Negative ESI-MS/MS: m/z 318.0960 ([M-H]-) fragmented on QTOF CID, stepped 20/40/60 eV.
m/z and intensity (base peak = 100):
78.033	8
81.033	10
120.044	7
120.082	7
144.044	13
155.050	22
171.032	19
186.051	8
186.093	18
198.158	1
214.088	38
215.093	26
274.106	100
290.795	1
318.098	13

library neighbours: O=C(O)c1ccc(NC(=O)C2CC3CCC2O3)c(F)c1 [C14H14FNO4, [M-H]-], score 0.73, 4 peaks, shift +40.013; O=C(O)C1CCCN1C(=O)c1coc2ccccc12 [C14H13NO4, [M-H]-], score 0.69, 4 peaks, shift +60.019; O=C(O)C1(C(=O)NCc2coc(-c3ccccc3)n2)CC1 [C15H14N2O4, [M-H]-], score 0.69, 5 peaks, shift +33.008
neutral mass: 319.1031
formula: C14H16F3NO4
fragments: 274.106 C13H15F3NO2-, 215.093 C11H12F3N-, 214.088 C13H12NO2-
smiles: c1(C(=O)N2CCC(C(=O)O)(C(F)(F)F)C2)occc1C(C)C
